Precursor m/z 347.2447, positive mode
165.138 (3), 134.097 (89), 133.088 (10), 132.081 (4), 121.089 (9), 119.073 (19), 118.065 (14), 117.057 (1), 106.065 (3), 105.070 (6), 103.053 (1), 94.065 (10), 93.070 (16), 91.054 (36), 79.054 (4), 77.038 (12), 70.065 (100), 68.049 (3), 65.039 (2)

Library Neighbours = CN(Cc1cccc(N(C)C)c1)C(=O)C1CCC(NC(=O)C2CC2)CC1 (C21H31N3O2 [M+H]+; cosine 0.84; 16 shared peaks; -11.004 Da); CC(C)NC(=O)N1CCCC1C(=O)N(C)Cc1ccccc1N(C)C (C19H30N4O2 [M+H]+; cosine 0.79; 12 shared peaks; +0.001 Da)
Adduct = [M+H]+
Neutral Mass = 346.2369
Candidate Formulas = C19H30N4O2 (+1.6 ppm), C14H31ClN8 (+4.1 ppm), C12H27FN10O (+6.0 ppm); 17 CHNOPSFCl formulas within 10 ppm
Formula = C19H30N4O2
Fragments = 134.097 C9H12N+; 91.054 C7H7+; 70.065 C4H8N+
Diagnostic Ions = 91.054 = benzyl/tropylium; 77.038 = phenyl; 70.065 = pyrrolinium (proline/pyrrolidine immonium)
Groups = amide; aniline nitrogen; urea; benzene ring; pyrrolidine
Smiles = CC(C)NC(=O)N1CCCC1C(=O)N(C)Cc1cccc(N(C)C)c1
Instrument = Bruker timsTOF Pro 2
Collision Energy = 60 eV
Ccs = 182.1
